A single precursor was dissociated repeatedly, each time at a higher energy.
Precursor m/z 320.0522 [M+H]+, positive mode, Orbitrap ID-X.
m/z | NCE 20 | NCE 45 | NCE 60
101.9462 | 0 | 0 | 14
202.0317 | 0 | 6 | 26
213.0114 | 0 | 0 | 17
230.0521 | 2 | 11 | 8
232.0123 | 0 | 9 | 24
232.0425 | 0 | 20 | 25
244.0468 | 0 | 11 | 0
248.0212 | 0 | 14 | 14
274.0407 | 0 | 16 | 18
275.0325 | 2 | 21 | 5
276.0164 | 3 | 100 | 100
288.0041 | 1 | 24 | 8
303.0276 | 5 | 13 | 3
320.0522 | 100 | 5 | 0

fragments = 303.0276 C14H11N2O2S2+, 288.0041 C13H8N2O2S2+, 275.0325 C13H11N2OS2+, 230.0521 C12H10N2OS+
formula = C14H13N3O2S2
smiles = COc1cccc(-c2cc3nc(SC)n(N)c(=O)c3s2)c1
